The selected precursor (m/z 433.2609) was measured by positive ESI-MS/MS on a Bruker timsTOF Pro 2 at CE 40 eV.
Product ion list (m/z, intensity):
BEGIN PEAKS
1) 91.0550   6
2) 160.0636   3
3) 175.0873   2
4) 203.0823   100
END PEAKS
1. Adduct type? [M+H]+
2. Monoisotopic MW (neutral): 432.2525
3. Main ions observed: 203.0823 C11H11N2O2+, 91.0550 C7H7+
4. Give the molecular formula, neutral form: C26H32N4O2
5. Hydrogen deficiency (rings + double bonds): 13
6. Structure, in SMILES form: CC1C(=O)Nc2cc(C(=O)N3CCC4(CCN(Cc5ccccc5)C4)CC3)ccc2N1C
